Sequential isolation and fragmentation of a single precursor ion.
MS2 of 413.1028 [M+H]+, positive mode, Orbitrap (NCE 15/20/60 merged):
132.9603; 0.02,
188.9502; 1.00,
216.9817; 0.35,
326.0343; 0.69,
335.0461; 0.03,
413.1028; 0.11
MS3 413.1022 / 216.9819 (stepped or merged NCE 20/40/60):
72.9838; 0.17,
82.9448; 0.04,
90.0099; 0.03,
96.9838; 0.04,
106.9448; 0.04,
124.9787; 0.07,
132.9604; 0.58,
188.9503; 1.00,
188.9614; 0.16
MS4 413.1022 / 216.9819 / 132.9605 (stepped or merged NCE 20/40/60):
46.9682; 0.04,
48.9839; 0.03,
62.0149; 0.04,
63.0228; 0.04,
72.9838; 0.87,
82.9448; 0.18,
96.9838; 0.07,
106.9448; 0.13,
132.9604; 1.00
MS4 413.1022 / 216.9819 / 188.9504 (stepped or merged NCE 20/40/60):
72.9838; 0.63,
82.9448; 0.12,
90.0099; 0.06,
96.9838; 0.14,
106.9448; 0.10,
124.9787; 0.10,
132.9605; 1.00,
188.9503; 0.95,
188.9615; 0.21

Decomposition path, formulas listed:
C19H23Cl2N2O4+, minus C10H16N2O2 gives C9H7Cl2O2+, minus C4H4O2 gives C5H3Cl2+
C19H23Cl2N2O4+, minus C10H16N2O2 gives C9H7Cl2O2+, minus C2H4 gives C7H3Cl2O2+
- Which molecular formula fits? C19H22Cl2N2O4
- Best-matching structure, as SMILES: CCOc1c(Cl)cc(C(=O)NCC(c2ccco2)N2CCOCC2)cc1Cl
